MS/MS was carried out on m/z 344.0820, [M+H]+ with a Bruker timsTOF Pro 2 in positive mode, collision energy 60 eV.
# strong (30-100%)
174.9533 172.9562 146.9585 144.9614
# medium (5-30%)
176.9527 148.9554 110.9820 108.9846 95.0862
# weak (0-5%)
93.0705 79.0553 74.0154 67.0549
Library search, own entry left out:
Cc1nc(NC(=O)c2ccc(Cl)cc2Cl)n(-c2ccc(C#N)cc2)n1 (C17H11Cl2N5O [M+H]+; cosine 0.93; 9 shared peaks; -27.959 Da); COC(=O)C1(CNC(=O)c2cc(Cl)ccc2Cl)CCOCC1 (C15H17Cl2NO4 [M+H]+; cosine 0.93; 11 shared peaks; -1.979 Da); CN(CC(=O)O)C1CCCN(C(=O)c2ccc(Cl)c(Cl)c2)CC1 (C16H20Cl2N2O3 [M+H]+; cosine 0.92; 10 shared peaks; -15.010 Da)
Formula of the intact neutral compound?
C16H19Cl2NO3
Top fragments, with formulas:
172.9562 C7H3Cl2O+, 144.9614 C6H3Cl2+, 108.9846 C6H2Cl+
Precursor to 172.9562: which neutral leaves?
C9H17NO2
Which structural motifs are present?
ester, amide, methoxy, benzene ring, aryl chloride
Proposed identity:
methyl 1-(2,5-dichlorobenzamido)cycloheptane-1-carboxylate
Proposed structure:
COC(=O)C1(NC(=O)c2cc(Cl)ccc2Cl)CCCCCC1
